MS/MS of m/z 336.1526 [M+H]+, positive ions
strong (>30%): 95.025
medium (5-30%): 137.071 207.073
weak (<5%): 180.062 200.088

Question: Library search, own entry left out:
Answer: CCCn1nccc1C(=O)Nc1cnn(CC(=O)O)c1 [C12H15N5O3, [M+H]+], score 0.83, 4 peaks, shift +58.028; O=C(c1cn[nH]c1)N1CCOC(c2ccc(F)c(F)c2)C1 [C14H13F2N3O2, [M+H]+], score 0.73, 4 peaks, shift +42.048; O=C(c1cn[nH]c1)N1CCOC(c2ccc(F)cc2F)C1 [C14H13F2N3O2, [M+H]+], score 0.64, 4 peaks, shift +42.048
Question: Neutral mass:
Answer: 335.1445
Question: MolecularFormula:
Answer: C17H19F2N3O2
Question: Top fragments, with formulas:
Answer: 137.071 C7H9N2O+; 95.025 C4H3N2O+
Question: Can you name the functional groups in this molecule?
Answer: amide, benzene ring, morpholine, pyrazole, aryl fluoride
Question: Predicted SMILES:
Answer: CC(C)n1cc(C(=O)N2CCOC(c3ccc(F)c(F)c3)C2)cn1
Question: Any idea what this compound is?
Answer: 2-(3,4-difluorophenyl)-4-[1-(propan-2-yl)-1H-pyrazole-4-carbonyl]morpholine
Question: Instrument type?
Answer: Bruker timsTOF Pro 2
Question: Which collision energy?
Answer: 40 eV
Question: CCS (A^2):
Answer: 181.7
